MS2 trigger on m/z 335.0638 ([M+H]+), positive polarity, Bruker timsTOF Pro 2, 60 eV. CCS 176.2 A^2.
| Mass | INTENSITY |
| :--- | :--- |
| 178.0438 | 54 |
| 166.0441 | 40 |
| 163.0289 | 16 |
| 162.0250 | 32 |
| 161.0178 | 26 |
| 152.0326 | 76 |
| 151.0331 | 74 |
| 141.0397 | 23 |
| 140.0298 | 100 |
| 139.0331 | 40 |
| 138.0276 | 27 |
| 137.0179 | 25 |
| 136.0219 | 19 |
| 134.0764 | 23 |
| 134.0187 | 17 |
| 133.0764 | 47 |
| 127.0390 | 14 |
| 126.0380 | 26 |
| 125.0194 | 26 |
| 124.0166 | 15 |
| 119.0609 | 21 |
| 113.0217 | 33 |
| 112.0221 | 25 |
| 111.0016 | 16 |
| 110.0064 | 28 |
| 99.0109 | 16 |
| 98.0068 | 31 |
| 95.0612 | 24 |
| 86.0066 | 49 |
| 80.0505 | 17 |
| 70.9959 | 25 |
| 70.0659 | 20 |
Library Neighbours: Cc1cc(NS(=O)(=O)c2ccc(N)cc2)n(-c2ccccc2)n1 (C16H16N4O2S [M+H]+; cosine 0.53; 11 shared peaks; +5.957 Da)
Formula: C14H14N4O2S2
Smiles: CN(c1nc(Cn2nc(-c3cccs3)oc2=O)cs1)C1CC1
